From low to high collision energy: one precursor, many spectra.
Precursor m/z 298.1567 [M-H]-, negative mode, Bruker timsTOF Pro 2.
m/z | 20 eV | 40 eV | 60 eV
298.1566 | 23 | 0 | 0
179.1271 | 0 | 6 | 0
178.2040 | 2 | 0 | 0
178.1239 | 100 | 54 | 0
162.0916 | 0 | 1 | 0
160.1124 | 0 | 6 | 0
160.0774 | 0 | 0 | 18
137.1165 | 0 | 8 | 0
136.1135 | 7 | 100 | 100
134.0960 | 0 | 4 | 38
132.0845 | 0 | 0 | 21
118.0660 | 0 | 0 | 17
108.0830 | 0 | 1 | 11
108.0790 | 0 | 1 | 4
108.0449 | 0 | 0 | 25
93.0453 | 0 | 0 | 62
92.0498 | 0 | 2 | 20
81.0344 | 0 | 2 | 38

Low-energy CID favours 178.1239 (C11H16NO-), whereas high-energy CID favours 136.1135 (C9H14N-).
{"fragments": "178.1239 C11H16NO-; 160.0774 C10H10NO-; 136.1135 C9H14N-; 134.0960 C9H12N-; 118.0660 C8H8N-; 108.0830 C7H10N-; 108.0449 C6H6NO-; 93.0453 C5H5N2-", "formula": "C17H21N3O2", "smiles": "Cc1ccc(C2CC(C)CCN2C(=O)Nc2ccncc2)o1"}
